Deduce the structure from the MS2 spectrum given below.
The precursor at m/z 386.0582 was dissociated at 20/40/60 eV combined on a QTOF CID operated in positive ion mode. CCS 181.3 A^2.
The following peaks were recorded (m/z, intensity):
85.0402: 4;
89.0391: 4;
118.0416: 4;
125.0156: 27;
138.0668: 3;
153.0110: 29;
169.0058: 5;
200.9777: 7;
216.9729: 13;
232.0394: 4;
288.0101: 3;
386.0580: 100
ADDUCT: [M+H]+
NEUTRAL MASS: 385.0499
PRECURSOR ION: C15H17ClN3O5S+
FRAGMENTS: 288.0101 C11H11ClNO4S+; 216.9729 C8H6ClO3S+; 200.9777 C8H6ClO2S+; 138.0668 C6H8N3O+; 125.0156 C7H6Cl+; 89.0391 C7H5+; 85.0402 C3H5N2O+
DIAGNOSTIC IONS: 125.0156 = chlorobenzyl
FORMULA: C15H16ClN3O5S
RDBE: 9
GROUPS: sulfonamide, benzene ring, morpholine, aryl chloride
NAME: 4-[(5-chloro-2,3-dihydro-1-benzofuran-7-yl)sulfonyl]-2-(5-methyl-1,3,4-oxadiazol-2-yl)morpholine
SMILES: Cc1nnc(C2CN(S(=O)(=O)c3cc(Cl)cc4c3OCC4)CCO2)o1
